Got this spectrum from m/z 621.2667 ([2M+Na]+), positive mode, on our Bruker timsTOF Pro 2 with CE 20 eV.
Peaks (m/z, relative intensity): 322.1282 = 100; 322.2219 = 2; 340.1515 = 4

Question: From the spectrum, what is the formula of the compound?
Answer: C15H17N5O2
Question: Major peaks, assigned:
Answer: 322.1282 C15H17N5NaO2+
